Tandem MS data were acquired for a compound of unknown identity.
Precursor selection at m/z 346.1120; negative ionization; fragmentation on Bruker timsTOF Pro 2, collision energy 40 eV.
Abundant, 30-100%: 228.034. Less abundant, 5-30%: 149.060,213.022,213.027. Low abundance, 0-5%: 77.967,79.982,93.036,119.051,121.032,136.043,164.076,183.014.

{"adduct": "[M-H]-", "formula": "C18H21NO4S", "smiles": "Cc1ccccc1C(C)NS(=O)(=O)c1ccc2c(c1)OCCCO2"}
